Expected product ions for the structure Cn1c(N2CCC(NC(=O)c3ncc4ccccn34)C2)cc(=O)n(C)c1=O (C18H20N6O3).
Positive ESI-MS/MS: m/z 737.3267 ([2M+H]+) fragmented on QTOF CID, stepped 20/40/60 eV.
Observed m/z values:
TALL (> 30 %): [369.1673]
MEDIUM (5–30 %): [251.1162, 208.1074]
Ion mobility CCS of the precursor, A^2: 253.9
